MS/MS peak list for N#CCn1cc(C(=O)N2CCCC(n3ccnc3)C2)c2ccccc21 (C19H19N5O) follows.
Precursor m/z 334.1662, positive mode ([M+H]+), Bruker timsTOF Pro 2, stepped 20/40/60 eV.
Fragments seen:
183.0561, 100 [C11H7N2O+]
143.0373, 20
334.1665, 20 [C19H20N5O+]
266.1294, 16 [C16H16N3O+]
128.0500, 8 [C9H6N+]
156.0450, 5 [C10H6NO+]
115.0421, 4 [C8H5N+]
155.0612, 3 [C10H7N2+]
